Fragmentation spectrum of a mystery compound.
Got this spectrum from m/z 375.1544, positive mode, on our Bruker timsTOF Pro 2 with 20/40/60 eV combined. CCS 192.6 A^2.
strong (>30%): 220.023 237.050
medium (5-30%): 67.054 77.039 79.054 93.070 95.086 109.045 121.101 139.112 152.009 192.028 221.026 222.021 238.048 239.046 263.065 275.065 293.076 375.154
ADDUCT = [M+H]+
FORMULA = C20H23FN2O2S
GROUPS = amide; benzene ring; thiazole; aryl fluoride
SMILES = O=C(NC1CCOC2(CCCC2)C1)c1csc(Cc2ccccc2F)n1
